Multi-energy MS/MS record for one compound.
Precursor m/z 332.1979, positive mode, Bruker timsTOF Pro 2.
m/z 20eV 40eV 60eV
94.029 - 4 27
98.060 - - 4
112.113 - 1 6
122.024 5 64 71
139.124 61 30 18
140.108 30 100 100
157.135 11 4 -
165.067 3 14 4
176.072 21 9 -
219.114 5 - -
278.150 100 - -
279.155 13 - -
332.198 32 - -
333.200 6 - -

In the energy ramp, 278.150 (C14H20N3O3+) starts as the base peak and 140.108 (C8H14NO+) ends as it.
Question: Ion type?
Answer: [M+H]+
Question: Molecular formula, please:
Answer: C18H25N3O3
Question: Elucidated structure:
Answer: C1CCCC(=O)N(CCNC(=O)c2ccc(OCC3CC3)nc2)C1
